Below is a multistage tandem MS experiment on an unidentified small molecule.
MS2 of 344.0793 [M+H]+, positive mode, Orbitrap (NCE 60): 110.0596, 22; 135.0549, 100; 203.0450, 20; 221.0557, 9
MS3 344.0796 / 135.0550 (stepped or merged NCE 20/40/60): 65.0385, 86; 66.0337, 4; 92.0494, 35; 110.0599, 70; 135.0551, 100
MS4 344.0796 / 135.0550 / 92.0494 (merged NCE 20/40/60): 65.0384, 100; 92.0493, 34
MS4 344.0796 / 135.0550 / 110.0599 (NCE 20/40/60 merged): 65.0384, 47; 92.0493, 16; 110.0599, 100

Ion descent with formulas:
C17H15ClN3O3+, minus C10H8ClNO2 gives C7H7N2O+, minus CHNO gives C6H6N+
What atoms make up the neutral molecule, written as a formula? C17H14ClN3O3. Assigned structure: Cc1ccn2c(=O)c(C(=O)NCc3ccccc3Cl)c(O)nc2c1.
